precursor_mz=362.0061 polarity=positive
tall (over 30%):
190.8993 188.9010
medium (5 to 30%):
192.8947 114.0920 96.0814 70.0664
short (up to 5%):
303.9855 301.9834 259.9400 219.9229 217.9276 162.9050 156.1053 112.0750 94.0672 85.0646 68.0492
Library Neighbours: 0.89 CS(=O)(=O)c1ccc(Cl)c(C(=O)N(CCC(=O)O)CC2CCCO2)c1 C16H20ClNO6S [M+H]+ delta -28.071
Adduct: [M+H]+
Formula: C13H16BrNO4S
Fragments: 188.9010 C5H2BrOS+; 114.0920 C6H12NO+; 96.0814 C6H10N+; 85.0646 C5H9O+; 70.0664 C4H8N+
Smiles: c1sc(C(=O)N(CCC(=O)O)CC2CCCO2)cc1Br
Instrument: Bruker timsTOF Pro 2
Collision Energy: 40 eV
Ccs: 170.9
